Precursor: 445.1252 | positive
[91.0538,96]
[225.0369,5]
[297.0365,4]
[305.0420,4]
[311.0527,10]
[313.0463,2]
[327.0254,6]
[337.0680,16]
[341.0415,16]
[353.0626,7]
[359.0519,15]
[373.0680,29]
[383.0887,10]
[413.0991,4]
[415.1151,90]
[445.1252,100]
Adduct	[M+H]+
Formula	C22H24N2O4S2
Smiles	CCC1(C)Cc2c(sc3nc(SCC(=O)OC)n(Cc4ccccc4)c(=O)c23)CO1
Instrument	Orbitrap ID-X
Collision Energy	20% (normalized)
